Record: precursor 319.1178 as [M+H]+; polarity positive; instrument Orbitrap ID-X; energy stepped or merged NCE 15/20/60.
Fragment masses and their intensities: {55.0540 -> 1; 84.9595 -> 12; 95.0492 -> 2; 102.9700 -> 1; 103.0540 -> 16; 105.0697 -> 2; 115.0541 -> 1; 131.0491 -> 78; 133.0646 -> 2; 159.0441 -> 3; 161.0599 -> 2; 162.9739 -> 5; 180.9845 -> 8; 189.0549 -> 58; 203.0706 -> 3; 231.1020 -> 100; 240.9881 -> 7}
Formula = C17H18O6
Class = Phenylpropanoids and polyketides > Coumarins and derivatives
Smiles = C(OC(C)=O)(C(=O)C(C)C)c1c(OC)ccc2ccc(=O)oc12
Name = Hainanmurpanin
